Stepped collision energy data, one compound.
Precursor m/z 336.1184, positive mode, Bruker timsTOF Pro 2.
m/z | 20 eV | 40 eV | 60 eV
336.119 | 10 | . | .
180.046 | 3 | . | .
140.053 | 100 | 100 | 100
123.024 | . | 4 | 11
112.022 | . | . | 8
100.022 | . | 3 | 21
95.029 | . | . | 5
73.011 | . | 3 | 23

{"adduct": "[M+H]+", "fragments": "140.053 C7H10NS+, 123.024 C7H4FO+, 100.022 C4H6NS+", "formula": "C16H18FN3O2S", "smiles": "Fc1cccc(C(=O)NCC(=O)NC(C)(C)c2ncc(C)s2)c1"}
